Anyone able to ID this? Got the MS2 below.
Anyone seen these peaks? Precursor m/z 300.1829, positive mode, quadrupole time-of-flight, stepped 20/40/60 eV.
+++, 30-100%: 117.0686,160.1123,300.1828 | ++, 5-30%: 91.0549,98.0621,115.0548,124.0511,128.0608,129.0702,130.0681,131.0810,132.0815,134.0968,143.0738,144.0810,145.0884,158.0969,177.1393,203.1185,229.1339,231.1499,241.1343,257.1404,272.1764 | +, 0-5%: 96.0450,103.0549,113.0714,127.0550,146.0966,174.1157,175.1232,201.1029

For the [M+H]+ case the neutral comes to 300.1829 - 1.0073 = 299.1756 Da.
Candidates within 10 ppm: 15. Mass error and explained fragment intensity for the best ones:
C13H22FN5O2 -0.4 ppm, 61%
C14H26N3O2P -2.1 ppm, 57%
C16H21N5O +3.4 ppm, 86%
C13H25N5OS -7.9 ppm, 53%
Assigned: C16H21N5O; ppm error +3.4; rings + double bonds 9.
Sub-formulas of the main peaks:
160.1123 C11H14N+, loss of C5H8N4O
158.0969 C11H12N+, loss of C5H10N4O
117.0686 C9H9+, loss of C7H13N5O
115.0548 C9H7+, loss of C7H15N5O
91.0549 C7H7+, loss of C9H15N5O; benzyl/tropylium
Here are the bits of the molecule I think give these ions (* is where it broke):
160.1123 *C1CCN(C)C1c1ccccc1
158.0969 *C1CCN(C)C1c1ccccc1
91.0549 *C(*)c1ccccc1
Conclusion: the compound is C(=O)(Cc1cnnn1C)NC1CCN(C)C1c1ccccc1, formula C16H21N5O.
